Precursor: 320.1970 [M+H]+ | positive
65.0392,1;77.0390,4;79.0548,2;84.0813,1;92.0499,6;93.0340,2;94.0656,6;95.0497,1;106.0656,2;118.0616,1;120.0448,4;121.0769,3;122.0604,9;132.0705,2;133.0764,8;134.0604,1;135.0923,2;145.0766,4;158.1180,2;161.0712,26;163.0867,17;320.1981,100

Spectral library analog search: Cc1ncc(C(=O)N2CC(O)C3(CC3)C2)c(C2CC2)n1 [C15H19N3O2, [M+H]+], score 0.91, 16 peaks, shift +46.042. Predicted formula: C17H25N3O3. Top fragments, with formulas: 163.0867 C9H11N2O+, 161.0712 C9H9N2O+, 133.0764 C8H9N2+, 122.0604 C7H8NO+, 94.0656 C6H8N+. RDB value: 7. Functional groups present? amide; methoxy; morpholine; pyrimidine. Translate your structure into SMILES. COCC1CN(C(=O)c2cnc(C)nc2C2CC2)CC(C)(C)O1. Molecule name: 4-(4-cyclopropyl-2-methylpyrimidine-5-carbonyl)-6-(methoxymethyl)-2,2-dimethylmorpholine. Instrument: Bruker timsTOF Pro 2. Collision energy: stepped 20/40/60 eV. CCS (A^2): 181.4.
